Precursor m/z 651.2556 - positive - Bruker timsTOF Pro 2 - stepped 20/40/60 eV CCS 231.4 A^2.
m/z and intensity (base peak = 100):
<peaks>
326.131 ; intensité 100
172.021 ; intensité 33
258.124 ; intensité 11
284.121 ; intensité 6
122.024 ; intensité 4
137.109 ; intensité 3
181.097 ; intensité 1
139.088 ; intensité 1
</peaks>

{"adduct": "[2M+H]+", "formula": "C15H17F2N3O3", "groups": "amide; pyridine; pyrrolidine", "smiles": "N1(C(C)=O)CC2CN(C(=O)c3ccc(OC(F)F)nc3)CC2C1"}
